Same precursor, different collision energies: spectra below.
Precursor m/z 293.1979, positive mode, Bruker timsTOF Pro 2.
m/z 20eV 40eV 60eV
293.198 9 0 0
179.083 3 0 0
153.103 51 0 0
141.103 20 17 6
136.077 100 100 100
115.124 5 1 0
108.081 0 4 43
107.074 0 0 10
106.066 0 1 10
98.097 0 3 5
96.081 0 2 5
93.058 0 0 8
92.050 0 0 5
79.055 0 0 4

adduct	[M+H]+
fragments	153.103 C8H13N2O+; 141.103 C7H13N2O+; 136.077 C8H10NO+; 108.081 C7H10N+; 107.074 C7H9N+
formula	C15H24N4O2
smiles	N1CCCC(CNC(=O)NCc2ccc(C)n(C)c2=O)C1
